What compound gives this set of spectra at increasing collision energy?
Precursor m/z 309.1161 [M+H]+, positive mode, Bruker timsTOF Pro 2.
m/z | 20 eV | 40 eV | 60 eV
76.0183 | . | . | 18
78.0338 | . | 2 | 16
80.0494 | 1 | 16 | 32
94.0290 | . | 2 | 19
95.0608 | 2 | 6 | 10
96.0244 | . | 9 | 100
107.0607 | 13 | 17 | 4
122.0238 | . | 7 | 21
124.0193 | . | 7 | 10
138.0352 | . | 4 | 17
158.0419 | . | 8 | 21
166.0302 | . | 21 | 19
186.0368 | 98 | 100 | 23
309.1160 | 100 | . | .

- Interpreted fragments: 186.0368 C8H6F2NO2+, 166.0302 C8H5FNO2+, 158.0419 C7H6F2NO+, 138.0352 C7H5FNO+, 122.0238 C6H4NO2+, 107.0607 C6H7N2+, 94.0290 C5H4NO+, 80.0494 C5H6N+
- Which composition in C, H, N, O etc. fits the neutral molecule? C14H14F2N4O2
- Predicted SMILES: C(=O)(c1cccnc1OCC(F)F)N1CCc2[nH]ncc2C1
- Title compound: 2-(2,2-difluoroethoxy)-3-{1H,4H,5H,6H,7H-pyrazolo[4,3-c]pyridine-5-carbonyl}pyridine
